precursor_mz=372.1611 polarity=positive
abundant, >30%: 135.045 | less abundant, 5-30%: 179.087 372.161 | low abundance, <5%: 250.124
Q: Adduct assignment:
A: [M+H]+
Q: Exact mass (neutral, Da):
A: 371.1533
Q: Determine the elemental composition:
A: C21H22FNO4
Q: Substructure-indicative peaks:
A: 135.045 = methylenedioxybenzyl or methoxybenzoyl
Q: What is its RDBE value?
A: 11
Q: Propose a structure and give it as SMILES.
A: CN(Cc1ccc2c(c1)OCO2)C(=O)C1(c2cccc(F)c2)CCOCC1
Q: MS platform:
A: Bruker timsTOF Pro 2
Q: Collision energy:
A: 20 eV
Q: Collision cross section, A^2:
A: 182.5
